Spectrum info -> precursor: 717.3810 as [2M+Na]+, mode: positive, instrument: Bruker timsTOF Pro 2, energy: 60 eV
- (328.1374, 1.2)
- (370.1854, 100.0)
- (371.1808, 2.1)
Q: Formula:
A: C17H25N5O3
Q: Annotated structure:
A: Cc1c(C(=O)N2CCOCC2c2nnc(C(C)C)o2)cnn1C(C)C
